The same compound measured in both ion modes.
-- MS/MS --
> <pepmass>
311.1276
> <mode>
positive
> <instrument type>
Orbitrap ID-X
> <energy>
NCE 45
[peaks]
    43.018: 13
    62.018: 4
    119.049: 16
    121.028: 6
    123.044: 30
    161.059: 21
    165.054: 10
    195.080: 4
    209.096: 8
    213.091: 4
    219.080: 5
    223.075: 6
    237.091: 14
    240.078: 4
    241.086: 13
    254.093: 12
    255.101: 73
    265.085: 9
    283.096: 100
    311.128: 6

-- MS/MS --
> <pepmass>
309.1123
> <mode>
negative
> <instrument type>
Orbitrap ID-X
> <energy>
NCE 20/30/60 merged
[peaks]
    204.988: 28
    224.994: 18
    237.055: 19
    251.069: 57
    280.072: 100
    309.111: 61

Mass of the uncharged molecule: 310.1203 from 311.1276 as [M+H]+, 310.1196 from 309.1123 as [M-H]-.
Identify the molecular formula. C19H18O4
Propose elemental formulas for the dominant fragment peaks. from the [M+H]+ precursor, 283.096 C17H15O4+, 255.101 C16H15O3+, 241.086 C15H13O3+, 237.091 C16H13O2+, 161.059 C10H9O2+
Proposed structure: CCOc1cc(-c2ccc(O)cc2)cc(=O)c2c(C)oc(C)c12
